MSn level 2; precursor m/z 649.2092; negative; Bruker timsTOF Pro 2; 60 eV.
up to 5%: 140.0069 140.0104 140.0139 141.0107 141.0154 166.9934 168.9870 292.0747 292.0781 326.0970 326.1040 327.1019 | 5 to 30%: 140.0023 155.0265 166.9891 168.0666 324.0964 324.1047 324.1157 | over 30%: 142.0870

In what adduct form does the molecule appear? [2M-H]-. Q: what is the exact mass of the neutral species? 325.1081. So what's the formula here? C16H20ClNO4. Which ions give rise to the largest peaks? 168.0666 C8H10NO3-, 166.9891 C8H4ClO2-, 155.0265 C8H8ClO-, 142.0870 C7H12NO2-, 141.0107 C7H6ClO-. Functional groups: carboxylic acid; amide; methoxy; benzene ring; aryl chloride. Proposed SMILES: COc1ccc(Cl)cc1CC(=O)NC1CCC(C(=O)O)CC1.
